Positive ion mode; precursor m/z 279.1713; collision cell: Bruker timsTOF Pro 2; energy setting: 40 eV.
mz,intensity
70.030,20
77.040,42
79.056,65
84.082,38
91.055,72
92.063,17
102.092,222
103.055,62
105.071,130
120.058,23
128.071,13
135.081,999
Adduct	[M+H]+
Formula	C15H22N2O3
Name	N-[(3-methoxy-5-methylphenyl)methyl]-3-methylmorpholine-4-carboxamide
Smiles	COc1cc(C)cc(CNC(=O)N2CCOCC2C)c1
